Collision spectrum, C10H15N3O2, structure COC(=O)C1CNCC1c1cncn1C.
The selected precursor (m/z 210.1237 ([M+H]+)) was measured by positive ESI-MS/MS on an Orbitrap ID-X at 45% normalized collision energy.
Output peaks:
44.0495	61 C2H6N+;
80.0494	34 C5H6N+;
83.0603	20 C4H7N2+;
94.0651	41 C6H8N+;
95.0603	143 C5H7N2+;
96.0682	88 C5H8N2+;
107.0604	54 C6H7N2+;
109.0760	308 C6H9N2+;
121.0760	190 C7H9N2+;
133.0760	20 C8H9N2+;
135.0553	226 C7H7N2O+;
149.0710	119 C8H9N2O+;
167.0815	1000 C8H11N2O2+;
181.0973	133 C9H13N2O2+;
210.1239	67 C10H16N3O2+
